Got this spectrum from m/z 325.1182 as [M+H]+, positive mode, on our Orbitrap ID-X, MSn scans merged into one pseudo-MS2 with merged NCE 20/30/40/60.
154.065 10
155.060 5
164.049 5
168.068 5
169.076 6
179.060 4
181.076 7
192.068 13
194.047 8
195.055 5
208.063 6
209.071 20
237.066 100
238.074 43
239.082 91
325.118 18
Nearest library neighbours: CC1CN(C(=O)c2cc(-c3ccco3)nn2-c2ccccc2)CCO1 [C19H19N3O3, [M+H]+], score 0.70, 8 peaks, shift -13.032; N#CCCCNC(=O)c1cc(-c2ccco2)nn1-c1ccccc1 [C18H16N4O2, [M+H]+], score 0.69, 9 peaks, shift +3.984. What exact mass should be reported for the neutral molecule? 324.1110. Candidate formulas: C18H16N2O4 (-0.3 ppm), C18H22ClFS (-1.7 ppm), C19H12N6 (-4.4 ppm); 30 CHNOPSFCl formulas within 5 ppm. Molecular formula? C18H16N2O4. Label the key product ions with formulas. 239.082 C14H11N2O2+; 238.074 C14H10N2O2+; 237.066 C14H9N2O2+; 209.071 C13H9N2O+; 208.063 C13H8N2O+; 194.047 C12H6N2O+; 192.068 C13H8N2+; 181.076 C12H9N2+. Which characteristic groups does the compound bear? carboxylic acid, nitrile, benzene ring, pyridine. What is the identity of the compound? 2-{[5-(5-cyanopyridin-3-yl)-2,3-dihydro-1-benzofuran-6-yl]oxy}-2-methylpropanoic acid. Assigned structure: CC(C)(Oc1cc2c(cc1-c1cncc(C#N)c1)CCO2)C(=O)O.
